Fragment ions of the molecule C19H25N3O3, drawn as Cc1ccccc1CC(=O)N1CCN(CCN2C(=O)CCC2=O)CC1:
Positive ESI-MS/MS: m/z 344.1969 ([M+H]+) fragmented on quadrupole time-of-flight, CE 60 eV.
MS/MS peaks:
77.039 15 C6H5+
79.054 14 C6H7+
83.060 2 C4H7N2+
84.068 4 C4H8N2+
98.060 16 C5H8NO+
103.054 12 C8H7+
105.070 100 C8H9+
126.055 50 C6H8NO2+
169.096 2 C8H13N2O2+
Ion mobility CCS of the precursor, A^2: 184.1
